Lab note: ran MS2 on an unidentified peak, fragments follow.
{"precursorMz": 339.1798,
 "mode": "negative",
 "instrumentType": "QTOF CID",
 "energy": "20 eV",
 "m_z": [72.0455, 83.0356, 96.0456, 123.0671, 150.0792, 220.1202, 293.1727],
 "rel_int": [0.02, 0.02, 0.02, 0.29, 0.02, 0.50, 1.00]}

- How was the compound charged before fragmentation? [M+HCOO]-
- Molecular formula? C13H22N6O2
- SMILES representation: CNC(=O)CC1(O)CCCN(Cc2nnnn2C2CC2)C1
